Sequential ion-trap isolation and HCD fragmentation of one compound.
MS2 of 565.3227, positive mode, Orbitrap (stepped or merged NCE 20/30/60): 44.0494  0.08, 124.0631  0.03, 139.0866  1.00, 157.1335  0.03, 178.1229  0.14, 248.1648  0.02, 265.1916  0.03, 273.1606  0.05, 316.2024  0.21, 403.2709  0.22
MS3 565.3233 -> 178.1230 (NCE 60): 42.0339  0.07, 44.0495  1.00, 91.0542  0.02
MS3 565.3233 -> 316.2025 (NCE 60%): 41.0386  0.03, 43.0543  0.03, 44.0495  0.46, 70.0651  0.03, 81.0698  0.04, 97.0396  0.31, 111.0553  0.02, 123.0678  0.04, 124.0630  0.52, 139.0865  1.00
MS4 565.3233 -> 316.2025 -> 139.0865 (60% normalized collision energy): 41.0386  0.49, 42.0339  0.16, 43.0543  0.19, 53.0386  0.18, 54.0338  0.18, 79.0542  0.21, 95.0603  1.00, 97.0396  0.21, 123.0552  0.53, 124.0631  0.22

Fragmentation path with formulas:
C28H45N4O8+ -(C17H29N3O7)-> C11H16NO+
C28H45N4O8+ -(C10H19NO6)-> C18H26N3O2+ -(C11H15NO)-> C7H11N2O+
{"adduct": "[M+H]+", "formula": "C28H44N4O8", "smiles": "Cc1cc(OCCCNCC(C)(C)C(N)=O)ccc1Cc1c(OC2OC(CO)C(O)C(O)C2O)n[nH]c1C(C)C", "name": "Mizagliflozin"}
